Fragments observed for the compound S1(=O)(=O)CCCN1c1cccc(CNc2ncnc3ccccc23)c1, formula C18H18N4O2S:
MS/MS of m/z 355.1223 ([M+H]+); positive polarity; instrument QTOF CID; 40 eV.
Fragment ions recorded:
91.055=17|118.065=68|129.070=6|131.073=5|144.081=2|146.097=8|210.059=100|212.057=7|263.130=67|355.123=14
Collision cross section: 176.1
